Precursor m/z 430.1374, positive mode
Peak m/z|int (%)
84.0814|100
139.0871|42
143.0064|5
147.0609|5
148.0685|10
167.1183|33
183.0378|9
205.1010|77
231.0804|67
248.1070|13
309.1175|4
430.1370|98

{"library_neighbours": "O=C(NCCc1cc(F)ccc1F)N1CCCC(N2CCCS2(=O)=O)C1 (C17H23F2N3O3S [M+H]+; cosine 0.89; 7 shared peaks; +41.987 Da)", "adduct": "[M+H]+", "formula": "C19H25ClFN3O3S", "fragments": "309.1175 C16H19ClFN2O+, 183.0378 C10H9ClF+, 167.1183 C9H15N2O+, 148.0685 C10H9F+, 147.0609 C10H8F+, 143.0064 C7H5ClF+, 139.0871 C7H11N2O+, 84.0814 C5H10N+", "smiles": "O=C(NCC1(c2ccc(F)cc2Cl)CC1)N1CCCC(N2CCCS2(=O)=O)C1", "instrument": "Bruker timsTOF Pro 2", "collision_energy": "stepped 20/40/60 eV", "ccs": "189.4"}
